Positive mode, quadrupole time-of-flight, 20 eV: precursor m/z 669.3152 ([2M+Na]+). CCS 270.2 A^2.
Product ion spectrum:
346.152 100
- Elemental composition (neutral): C19H21N3O2
- Note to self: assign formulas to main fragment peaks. 346.152 C19H21N3NaO2+
